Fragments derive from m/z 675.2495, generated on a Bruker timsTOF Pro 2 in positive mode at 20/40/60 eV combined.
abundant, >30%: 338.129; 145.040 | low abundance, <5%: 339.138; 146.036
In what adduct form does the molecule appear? [2M+H]+. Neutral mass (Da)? 337.1209. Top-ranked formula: C14H19N5O3S. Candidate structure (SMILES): CN(C)S(=O)(=O)N1CCN(C(=O)c2ccc3[nH]cnc3c2)CC1.
